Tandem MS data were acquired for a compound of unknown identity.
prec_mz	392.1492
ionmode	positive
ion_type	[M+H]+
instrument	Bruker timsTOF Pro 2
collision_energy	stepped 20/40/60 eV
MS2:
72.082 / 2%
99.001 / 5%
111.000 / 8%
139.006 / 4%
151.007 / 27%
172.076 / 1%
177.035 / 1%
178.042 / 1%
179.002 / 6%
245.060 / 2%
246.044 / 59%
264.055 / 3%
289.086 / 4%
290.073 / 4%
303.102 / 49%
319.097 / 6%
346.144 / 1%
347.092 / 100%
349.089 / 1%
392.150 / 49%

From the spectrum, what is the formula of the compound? C18H22ClN5O3
Total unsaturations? 10
Write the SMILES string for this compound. CN(C)CCN(CC(=O)O)C(=O)c1nc(C2CC2)n(-c2ccccc2Cl)n1
